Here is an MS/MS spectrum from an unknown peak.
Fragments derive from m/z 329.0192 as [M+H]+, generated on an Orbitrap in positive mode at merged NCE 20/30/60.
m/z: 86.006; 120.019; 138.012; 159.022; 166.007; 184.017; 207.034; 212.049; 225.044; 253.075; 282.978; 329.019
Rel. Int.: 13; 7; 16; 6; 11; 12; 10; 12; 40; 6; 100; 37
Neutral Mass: 328.0122
Precursor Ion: C11H13N4O2S3+
Fragments: 282.978 C9H7N4OS3+
Neutral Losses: C2H6O (ethanol) to 282.978
Formula: C11H12N4O2S3
Rdbe: 8
Groups: ester; thioether; pyrimidine
Smiles: O=C(OCC)c1cnc(SC)nc1Sc1nnc(C)s1
Name: ethyl 2-(methylsulfanyl)-4-[(5-methyl-1,3,4-thiadiazol-2-yl)sulfanyl]-5-pyrimidinecarboxylate
